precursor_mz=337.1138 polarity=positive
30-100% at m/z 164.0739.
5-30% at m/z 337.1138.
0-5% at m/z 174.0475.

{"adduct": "[M+H]+", "formula": "C12H18F2N4O3S", "smiles": "CC1CCN(C(=O)Nc2cnn(CC(F)F)c2)CCS1(=O)=O", "instrument": "Orbitrap ID-X", "collision_energy": "15% (normalized)"}
